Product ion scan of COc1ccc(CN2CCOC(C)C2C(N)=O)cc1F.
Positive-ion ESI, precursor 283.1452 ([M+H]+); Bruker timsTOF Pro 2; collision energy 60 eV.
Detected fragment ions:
139.056(100) [C8H8FO+] 77.040(77) 96.038(67) [C6H5F+] 105.034(33) 109.045(21) [C7H6F+] 124.033(20) [C7H5FO+] 91.055(12) 95.030(8) [C6H4F+] 83.030(6) [C5H4F+] 70.022(2)
